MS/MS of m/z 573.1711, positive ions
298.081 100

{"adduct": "[2M+Na]+", "formula": "C13H13N3O4", "fragments": "298.081 C13H13N3NaO4+", "instrument": "Bruker timsTOF Pro 2", "collision_energy": "stepped 20/40/60 eV", "ccs": "232.5"}
